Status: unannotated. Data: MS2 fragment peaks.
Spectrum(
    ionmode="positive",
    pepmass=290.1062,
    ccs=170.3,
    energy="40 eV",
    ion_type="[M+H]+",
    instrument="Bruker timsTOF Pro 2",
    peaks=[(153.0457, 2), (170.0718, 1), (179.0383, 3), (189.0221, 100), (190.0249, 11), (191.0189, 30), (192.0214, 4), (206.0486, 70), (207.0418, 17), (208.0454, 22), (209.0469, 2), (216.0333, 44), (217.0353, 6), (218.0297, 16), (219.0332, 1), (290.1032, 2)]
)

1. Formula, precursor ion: C15H17ClN3O+
2. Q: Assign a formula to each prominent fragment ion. 216.0333 C11H7ClN3+; 206.0486 C10H9ClN3+; 189.0221 C10H6ClN2+
3. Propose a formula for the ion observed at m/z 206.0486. C10H9ClN3+
4. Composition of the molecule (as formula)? C15H16ClN3O
5. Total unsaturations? 9
6. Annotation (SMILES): CC(C)(C)C(=O)Nc1ccc(-c2ncccc2Cl)cn1
